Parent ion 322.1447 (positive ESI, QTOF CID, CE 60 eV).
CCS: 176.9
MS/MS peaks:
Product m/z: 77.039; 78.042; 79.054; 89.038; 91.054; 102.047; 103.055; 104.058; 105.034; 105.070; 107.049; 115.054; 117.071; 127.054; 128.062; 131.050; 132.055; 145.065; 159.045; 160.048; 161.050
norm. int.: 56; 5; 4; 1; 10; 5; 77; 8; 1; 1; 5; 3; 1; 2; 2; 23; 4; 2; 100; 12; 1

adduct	[M+H]+
neutral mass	321.1365
precursor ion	C20H20NO3+
formula	C20H19NO3
smiles	Cc1oc2ccccc2c1C(=O)N1CC(COc2ccccc2)C1
